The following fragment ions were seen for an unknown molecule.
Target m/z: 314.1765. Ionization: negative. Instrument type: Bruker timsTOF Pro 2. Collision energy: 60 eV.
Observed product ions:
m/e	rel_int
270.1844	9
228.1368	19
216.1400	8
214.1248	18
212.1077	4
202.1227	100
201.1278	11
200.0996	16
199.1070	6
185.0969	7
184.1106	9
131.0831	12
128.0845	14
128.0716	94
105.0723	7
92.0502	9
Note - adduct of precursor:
[M-H]-
Which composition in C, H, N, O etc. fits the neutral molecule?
C19H25NO3
Tentative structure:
O=C(O)C1CCCN(C(=O)C2CCC(c3ccccc3)CC2)C1
